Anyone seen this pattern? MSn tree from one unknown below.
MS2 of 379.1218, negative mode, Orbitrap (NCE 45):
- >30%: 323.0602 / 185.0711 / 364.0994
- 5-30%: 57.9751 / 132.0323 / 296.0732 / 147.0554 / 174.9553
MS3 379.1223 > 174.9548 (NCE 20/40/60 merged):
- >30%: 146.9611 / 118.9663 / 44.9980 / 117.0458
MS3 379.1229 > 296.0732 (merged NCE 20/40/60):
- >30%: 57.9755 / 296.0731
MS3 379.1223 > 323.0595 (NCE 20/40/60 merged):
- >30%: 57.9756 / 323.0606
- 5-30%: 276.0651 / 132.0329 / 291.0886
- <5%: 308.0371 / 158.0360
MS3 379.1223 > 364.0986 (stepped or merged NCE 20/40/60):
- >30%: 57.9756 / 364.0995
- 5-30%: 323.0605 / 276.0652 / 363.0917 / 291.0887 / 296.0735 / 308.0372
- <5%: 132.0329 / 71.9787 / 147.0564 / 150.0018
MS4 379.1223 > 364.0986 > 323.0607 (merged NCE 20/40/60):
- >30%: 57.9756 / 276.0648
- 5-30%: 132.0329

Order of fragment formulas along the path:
C20H19N4O2S- -(C4H8)-> C16H11N4O2S-
C20H19N4O2S- -(CH3)-> C19H16N4O2S- -(C3H5)-> C16H11N4O2S-
adduct	[M-H]-
formula	C20H20N4O2S
smiles	COc1ccc(N(C)c2nnc(-c3ccc(NC(=O)C4CC4)cc3)s2)cc1
